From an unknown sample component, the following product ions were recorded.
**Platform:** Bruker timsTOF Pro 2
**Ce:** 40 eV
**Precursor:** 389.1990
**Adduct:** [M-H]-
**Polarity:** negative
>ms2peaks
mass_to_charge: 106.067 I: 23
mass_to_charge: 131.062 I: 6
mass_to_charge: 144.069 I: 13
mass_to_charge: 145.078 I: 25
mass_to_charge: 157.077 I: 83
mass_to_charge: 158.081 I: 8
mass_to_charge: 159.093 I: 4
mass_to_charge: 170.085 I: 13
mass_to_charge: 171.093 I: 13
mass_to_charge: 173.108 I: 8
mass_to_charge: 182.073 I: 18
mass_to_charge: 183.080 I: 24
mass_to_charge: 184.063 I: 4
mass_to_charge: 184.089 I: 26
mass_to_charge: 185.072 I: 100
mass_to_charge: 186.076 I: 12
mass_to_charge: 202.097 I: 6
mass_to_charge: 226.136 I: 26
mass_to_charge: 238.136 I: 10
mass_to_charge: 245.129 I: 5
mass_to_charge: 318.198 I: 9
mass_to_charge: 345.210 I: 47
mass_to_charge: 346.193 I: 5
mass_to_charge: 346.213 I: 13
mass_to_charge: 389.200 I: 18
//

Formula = C23H26N4O2
Smiles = Cc1ccc(N2CCCC(NC(=O)CCc3nc4c(C)cccc4[nH]3)C2=O)cc1
